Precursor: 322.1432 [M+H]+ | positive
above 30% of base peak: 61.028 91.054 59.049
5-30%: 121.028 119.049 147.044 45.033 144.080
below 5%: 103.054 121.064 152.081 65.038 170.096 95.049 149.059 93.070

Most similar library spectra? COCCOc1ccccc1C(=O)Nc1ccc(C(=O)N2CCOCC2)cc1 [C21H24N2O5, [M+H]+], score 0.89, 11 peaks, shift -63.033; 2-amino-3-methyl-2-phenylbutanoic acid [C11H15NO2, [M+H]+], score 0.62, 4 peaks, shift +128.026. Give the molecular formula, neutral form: C20H19NO3. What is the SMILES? COCCOc1ccccc1C(=O)Nc1cccc2ccccc12. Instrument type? Orbitrap ID-X. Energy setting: 60% (normalized).
